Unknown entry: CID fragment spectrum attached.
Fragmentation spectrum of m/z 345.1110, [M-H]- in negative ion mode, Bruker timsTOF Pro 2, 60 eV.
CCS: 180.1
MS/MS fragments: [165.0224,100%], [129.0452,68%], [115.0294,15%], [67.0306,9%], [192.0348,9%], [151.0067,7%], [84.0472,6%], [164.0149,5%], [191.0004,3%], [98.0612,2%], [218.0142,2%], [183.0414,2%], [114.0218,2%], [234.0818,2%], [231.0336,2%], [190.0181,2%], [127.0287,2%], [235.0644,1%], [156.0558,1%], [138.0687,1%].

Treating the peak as [M-H]- leaves a neutral of 345.1110 + 1.0073 = 346.1183 Da.
Of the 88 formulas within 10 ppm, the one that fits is C17H19ClN4O2 (-4.0 ppm, RDBE 10).
Working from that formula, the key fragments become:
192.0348 C9H7ClN3-, loss of C8H11NO2
115.0294 C7H3N2-, loss of C10H15ClN2O2
84.0472 C4H6NO-, loss of C13H12ClN3O
67.0306 C3H3N2-, loss of C14H15ClN2O2
Fragment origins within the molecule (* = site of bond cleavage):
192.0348 *Nc1cccc(Cl)c1-n1cccn1
67.0306 *n1cccn1
Identified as 1-acetyl-N-[3-chloro-2-(1H-pyrazol-1-yl)phenyl]piperidine-3-carboxamide (C17H19ClN4O2); SMILES: CC(=O)N1CCCC(C(=O)Nc2cccc(Cl)c2-n2cccn2)C1
